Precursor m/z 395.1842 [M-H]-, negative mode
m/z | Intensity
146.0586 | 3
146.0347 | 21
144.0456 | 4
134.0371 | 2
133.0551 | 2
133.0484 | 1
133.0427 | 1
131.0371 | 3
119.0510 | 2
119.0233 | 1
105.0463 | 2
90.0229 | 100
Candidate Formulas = C20H24N6O3 (+1.2 ppm), C19H34ClFO3S (+3.4 ppm), C24H28O5 (-5.5 ppm), C10H25ClF4N10 (+6.7 ppm); 86 CHNOPSFCl formulas within 10 ppm
Formula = C20H24N6O3
Rdbe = 12
Groups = amide, methoxy, tertiary amine, benzene ring, pyridine, morpholine
Smiles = COc1ccc(C(CNC(=O)c2cnc3c(c2)nnn3C)N2CCOCC2)cc1
Name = N-[2-(4-methoxyphenyl)-2-(morpholin-4-yl)ethyl]-3-methyl-3H-[1,2,3]triazolo[4,5-b]pyridine-6-carboxamide
Instrument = Bruker timsTOF Pro 2
Collision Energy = 60 eV
Ccs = 205.5
